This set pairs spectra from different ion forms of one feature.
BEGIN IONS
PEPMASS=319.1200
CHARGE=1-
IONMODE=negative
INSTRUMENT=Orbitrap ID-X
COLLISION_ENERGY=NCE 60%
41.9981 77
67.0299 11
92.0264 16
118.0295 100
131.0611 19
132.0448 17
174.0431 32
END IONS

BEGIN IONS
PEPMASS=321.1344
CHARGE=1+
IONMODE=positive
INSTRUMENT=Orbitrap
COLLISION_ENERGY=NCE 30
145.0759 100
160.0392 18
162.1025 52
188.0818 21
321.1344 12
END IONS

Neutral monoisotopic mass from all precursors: 320.1273 from 319.1200 as [M-H]-, 320.1271 from 321.1344 as [M+H]+.
{"formula": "C18H16N4O2", "fragments": "from the [M+H]+ precursor, 188.0818 C10H10N3O+; 162.1025 C9H12N3+; 160.0392 C9H6NO2+; 145.0759 C9H9N2+", "smiles": "Cn1c(CNC(=O)Cc2noc3ccccc23)nc2ccccc21"}
